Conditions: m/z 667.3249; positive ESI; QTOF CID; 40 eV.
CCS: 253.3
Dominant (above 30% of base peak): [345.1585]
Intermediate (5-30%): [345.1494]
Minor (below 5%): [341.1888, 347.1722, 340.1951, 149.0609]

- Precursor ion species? [2M+Na]+
- What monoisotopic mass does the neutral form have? 322.1681
- Which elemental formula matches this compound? C20H22N2O2
- Precursor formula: C40H44N4NaO4+
- Structural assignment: O=C(CCc1ccccn1)NC1CC2(CCC2)Oc2ccccc21
